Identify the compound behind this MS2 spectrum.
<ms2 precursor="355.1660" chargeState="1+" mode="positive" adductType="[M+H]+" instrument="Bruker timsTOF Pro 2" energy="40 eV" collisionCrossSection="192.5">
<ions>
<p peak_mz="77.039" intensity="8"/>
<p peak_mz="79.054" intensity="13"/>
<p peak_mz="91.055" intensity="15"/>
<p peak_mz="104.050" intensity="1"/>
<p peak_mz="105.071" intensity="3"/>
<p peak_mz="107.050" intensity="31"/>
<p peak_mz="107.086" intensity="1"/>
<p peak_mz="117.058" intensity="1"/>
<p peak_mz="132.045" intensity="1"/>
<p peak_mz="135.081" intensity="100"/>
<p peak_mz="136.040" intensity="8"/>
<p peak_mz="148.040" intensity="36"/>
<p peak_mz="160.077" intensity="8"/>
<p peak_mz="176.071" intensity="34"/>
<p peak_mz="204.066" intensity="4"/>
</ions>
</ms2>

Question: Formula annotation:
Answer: C20H22N2O4
Question: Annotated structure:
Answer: CCOc1cccc(CNC(=O)CCCn2c(=O)oc3ccccc32)c1
Question: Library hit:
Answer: N-[(3-ethoxyphenyl)methyl]-4-(2-oxo-2,3-dihydro-1,3-benzoxazol-3-yl)butanamide
